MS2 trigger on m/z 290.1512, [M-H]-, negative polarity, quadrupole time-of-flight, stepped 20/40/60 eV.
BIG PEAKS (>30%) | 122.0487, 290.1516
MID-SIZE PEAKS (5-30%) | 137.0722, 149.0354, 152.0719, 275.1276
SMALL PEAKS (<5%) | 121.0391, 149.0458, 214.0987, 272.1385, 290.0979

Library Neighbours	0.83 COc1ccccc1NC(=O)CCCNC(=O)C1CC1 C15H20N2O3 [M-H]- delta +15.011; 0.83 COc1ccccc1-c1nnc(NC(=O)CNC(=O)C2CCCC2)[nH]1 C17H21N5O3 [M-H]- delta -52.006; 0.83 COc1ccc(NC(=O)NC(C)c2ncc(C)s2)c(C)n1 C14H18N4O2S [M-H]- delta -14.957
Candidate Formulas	C15H21N3O3 (+0.6 ppm), C8H21N9OS (-1.7 ppm), C9H22N7O2P (+4.2 ppm), C13H18FN7 (-7.9 ppm); 15 CHNOPSFCl formulas within 10 ppm
Formula	C15H21N3O3
Neutral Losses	CH3 (a methyl radical) to 275.1276
Name	N-(6-methoxy-2-methylpyridin-3-yl)-2-(2-oxoazepan-3-yl)acetamide
Smiles	COc1ccc(NC(=O)CC2CCCCNC2=O)c(C)n1
